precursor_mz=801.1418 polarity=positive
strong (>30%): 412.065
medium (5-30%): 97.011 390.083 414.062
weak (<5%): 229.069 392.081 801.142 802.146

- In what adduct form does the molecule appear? [2M+Na]+
- What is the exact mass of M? 389.0756
- What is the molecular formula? C19H19NO4S2
- Predicted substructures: amide, sulfone, benzene ring, furan, thiophene
- Tentative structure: Cc1c(C(=O)N(Cc2cccs2)C2CCS(=O)(=O)C2)oc2ccccc12
- MS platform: Bruker timsTOF Pro 2
- Which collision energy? stepped 20/40/60 eV
- Collision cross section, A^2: 270.3
